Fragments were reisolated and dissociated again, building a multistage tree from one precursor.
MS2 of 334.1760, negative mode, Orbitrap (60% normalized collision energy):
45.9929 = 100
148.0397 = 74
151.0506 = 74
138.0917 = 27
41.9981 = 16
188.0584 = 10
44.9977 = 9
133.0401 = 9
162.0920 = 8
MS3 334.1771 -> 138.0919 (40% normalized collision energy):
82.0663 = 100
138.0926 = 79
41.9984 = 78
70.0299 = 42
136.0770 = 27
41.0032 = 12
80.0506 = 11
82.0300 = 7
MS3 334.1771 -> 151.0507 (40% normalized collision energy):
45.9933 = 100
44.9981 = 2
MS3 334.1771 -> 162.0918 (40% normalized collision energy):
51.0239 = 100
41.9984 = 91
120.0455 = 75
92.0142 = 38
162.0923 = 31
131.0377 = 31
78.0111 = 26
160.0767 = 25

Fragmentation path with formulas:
C17H24N3O4- -(C9H12N2O3)-> C8H12NO-
C17H24N3O4- -(C10H17NO2)-> C7H7N2O2-
C17H24N3O4- -(C7H12N2O3)-> C10H12NO-
- What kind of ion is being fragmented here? [M-H]-
- Best-fit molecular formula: C17H25N3O4
- Structure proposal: Cc1c(NC(=O)C(C)N2CCCC(C(C)O)C2)cccc1[N+](=O)[O-]
